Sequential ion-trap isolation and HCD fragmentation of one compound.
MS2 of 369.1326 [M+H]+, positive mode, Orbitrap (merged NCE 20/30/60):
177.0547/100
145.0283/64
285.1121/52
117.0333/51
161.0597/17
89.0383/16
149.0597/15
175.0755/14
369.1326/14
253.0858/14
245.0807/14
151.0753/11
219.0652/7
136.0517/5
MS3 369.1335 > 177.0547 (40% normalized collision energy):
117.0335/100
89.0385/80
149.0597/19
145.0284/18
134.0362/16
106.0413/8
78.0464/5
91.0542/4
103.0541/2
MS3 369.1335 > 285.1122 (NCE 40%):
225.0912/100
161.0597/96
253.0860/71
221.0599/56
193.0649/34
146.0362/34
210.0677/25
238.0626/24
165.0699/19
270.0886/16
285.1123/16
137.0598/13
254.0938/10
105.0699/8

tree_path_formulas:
C21H21O6+ -(C11H12O3)-> C10H9O3+
What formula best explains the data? C21H20O6
NPClassifier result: Shikimates and Phenylpropanoids; Diarylheptanoids
Candidate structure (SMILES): COc1cc(C=CC(=O)C=C(O)C=Cc2ccc(O)c(OC)c2)ccc1O
Proper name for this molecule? (1E,4Z,6E)-5-hydroxy-1,7-bis(4-hydroxy-3-methoxyphenyl)hepta-1,4,6-trien-3-one
Has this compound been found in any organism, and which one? Curcuma longa, Curcuma zedoaria, Curcuma xanthorrhiza, Curcuma wenyujin, among others
